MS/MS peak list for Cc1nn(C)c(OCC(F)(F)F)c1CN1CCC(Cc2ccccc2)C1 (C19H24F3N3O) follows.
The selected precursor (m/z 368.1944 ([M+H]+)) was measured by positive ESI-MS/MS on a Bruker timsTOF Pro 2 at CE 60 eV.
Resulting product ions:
[207.0748,20] [C8H10F3N2O+]
[124.0635,87] [C6H8N2O+]
[123.0559,100] [C6H7N2O+]
[96.0448,8] [C5H6NO+]
[95.0608,30] [C5H7N2+]
[81.0450,5] [C4H5N2+]
CCS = 183.0
